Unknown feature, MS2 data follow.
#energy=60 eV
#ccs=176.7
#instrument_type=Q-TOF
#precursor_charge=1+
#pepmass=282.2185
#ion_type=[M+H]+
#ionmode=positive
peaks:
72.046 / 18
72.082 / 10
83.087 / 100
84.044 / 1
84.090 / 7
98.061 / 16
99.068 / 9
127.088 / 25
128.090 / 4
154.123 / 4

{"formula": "C15H27N3O2", "smiles": "CC1CCC(C(=O)N2CN(CCN(C)C)C(=O)C2C)C1"}
